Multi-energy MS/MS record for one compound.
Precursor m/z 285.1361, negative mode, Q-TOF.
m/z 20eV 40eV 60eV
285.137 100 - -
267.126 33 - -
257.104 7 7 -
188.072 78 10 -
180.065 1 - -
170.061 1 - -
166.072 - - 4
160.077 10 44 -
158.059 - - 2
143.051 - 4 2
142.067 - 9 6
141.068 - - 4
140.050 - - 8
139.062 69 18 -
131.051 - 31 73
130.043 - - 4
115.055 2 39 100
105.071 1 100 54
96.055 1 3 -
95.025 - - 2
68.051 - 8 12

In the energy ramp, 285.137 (C15H17N4O2-) starts as the base peak and 115.055 (C9H7-) ends as it.
{"adduct": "[M-H]-", "formula": "C15H18N4O2", "smiles": "CCn1nncc1C(=O)NCC1(O)Cc2ccccc2C1", "name": "1-ethyl-N-[(2-hydroxy-2,3-dihydro-1H-inden-2-yl)methyl]-1H-1,2,3-triazole-5-carboxamide"}
